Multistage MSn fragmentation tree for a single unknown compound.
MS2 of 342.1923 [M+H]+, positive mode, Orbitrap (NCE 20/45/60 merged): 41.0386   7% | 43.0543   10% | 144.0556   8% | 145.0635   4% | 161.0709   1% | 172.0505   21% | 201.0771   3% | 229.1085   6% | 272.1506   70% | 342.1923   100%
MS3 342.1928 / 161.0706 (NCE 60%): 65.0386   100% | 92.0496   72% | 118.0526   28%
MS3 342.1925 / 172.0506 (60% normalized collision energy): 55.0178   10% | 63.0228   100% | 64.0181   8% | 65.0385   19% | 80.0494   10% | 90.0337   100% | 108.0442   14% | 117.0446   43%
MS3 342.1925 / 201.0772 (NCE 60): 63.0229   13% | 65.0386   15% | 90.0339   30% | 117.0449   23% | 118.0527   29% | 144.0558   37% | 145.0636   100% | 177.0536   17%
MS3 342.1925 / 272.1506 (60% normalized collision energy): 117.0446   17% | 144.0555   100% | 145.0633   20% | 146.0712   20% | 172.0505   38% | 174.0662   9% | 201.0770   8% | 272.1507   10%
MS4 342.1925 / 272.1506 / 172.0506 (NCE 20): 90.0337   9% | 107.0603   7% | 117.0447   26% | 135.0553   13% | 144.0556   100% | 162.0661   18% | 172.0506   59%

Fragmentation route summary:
C18H24N5O2+, minus C9H15N3O gives C9H9N2O+
C18H24N5O2+, minus C9H18N2O gives C9H6N3O+
C18H24N5O2+, minus C8H15NO gives C10H9N4O+
C18H24N5O2+, minus C4H6O gives C14H18N5O+, minus C5H12N2 gives C9H6N3O+
Q: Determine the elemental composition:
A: C18H23N5O2
Q: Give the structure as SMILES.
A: CC(C)C(=O)N1CCCN(C(=O)c2ccnc(-n3ccnc3)c2)CC1
